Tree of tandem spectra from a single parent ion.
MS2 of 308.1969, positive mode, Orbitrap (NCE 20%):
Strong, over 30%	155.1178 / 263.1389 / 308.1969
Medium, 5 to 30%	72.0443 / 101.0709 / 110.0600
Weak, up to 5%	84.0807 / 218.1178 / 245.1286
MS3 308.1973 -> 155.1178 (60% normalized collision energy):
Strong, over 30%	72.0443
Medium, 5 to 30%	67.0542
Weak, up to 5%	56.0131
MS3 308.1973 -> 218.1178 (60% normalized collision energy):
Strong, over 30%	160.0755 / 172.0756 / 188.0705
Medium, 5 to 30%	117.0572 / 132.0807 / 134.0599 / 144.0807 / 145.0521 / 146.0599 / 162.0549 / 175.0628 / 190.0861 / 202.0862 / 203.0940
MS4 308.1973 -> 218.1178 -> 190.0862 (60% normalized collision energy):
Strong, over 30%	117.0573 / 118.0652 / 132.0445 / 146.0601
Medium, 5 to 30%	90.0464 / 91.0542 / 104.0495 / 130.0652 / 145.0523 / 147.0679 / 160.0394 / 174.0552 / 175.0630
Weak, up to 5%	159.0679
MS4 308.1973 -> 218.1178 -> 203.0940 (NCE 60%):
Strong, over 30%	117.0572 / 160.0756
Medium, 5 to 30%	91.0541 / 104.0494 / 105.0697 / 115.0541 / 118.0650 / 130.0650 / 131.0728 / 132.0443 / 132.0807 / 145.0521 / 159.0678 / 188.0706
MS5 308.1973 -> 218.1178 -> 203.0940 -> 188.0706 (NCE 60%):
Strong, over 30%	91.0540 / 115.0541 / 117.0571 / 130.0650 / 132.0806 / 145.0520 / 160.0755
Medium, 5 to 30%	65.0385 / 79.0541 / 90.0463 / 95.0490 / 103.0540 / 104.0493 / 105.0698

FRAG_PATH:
C16H26N3O3+ -(C8H11NO2)-> C8H15N2O+
C16H26N3O3+ -(C3H10N2O)-> C13H16NO2+ -(C2H4)-> C11H12NO2+
C16H26N3O3+ -(C3H10N2O)-> C13H16NO2+ -(CH3)-> C12H13NO2+ -(CH3)-> C11H10NO2+
{"adduct": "[M+H]+", "formula": "C16H25N3O3", "smiles": "COc1cc(NC2CCCN(C(=O)N(C)C)C2)cc(OC)c1"}
